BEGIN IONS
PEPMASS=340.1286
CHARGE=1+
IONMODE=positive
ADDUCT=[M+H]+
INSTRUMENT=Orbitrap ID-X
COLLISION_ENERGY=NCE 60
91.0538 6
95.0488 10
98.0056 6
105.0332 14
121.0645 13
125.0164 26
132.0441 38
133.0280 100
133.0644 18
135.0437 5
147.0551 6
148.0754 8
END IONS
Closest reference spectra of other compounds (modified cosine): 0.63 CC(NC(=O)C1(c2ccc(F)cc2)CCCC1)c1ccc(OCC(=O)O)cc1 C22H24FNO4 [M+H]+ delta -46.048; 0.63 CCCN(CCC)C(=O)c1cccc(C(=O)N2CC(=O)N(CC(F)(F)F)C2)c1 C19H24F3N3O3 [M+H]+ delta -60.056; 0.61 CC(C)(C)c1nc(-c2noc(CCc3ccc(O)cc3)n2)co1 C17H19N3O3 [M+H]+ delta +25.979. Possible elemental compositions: C12H18N7O3P (+1.3 ppm), C18H17N3O4 (-1.7 ppm), C13H26ClN3OS2 (+2.2 ppm), C8H18ClF4N7O (+4.6 ppm); 31 CHNOPSFCl formulas within 5 ppm. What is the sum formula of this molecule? C18H17N3O4. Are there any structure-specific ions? 105.0332 = benzoyl; 91.0538 = benzyl/tropylium. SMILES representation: COc1ccc(C(CC2OC(=O)c3ccccc32)=NNC(N)=O)cc1. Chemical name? )(E)-)1-(4-methoxyphenyl)-2-(3-oxo-1H-2-benzofuran-1-yl)ethylidene(amino(urea.
